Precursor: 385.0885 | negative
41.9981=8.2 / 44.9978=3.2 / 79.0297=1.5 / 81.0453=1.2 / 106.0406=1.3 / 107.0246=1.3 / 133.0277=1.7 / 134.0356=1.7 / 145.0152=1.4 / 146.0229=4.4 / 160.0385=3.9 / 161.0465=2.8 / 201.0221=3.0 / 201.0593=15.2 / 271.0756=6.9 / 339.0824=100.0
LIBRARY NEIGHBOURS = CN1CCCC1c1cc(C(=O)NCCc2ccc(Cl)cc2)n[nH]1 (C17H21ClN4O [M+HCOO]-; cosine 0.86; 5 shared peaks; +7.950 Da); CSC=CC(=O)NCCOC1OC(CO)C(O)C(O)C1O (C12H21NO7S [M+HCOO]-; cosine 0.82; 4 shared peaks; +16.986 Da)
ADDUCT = [M+HCOO]-
FORMULA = C15H15ClF2N4O
NEUTRAL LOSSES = CH2O2 (formic acid from the adduct) to 339.0824
DIAGNOSTIC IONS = 41.9981 = cyanate
RDBE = 9
GROUPS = urea; benzene ring; pyrazole; aryl chloride
SMILES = Cn1ncc(NC(=O)N2CC(c3ccc(Cl)cc3)C2)c1C(F)F
INSTRUMENT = Orbitrap ID-X
COLLISION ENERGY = merged NCE 15/20/60
